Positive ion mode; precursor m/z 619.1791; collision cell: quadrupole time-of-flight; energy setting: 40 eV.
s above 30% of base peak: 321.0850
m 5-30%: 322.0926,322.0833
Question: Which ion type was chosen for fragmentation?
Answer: [2M+Na]+
Question: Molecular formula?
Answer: C16H14N2O4
Question: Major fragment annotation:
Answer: 321.0850 C16H14N2NaO4+
